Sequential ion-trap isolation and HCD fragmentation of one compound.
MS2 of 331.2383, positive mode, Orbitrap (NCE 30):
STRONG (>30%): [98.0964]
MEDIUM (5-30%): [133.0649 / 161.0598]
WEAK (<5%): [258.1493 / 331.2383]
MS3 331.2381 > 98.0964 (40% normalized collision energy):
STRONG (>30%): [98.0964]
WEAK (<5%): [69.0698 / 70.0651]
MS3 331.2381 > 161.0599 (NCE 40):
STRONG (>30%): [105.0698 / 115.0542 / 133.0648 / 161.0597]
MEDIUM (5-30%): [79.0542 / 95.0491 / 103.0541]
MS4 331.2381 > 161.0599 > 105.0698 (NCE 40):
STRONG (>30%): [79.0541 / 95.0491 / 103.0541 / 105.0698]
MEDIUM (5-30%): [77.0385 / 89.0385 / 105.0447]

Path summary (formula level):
C20H31N2O2+ -(C14H19NO2)-> C6H12N+
C20H31N2O2+ -(C10H22N2)-> C10H9O2+ -(C2O2)-> C8H9+
adduct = [M+H]+
formula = C20H30N2O2
smiles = CCN(CC)CC1CCN(C(=O)C2CC2c2cccc(O)c2)CC1
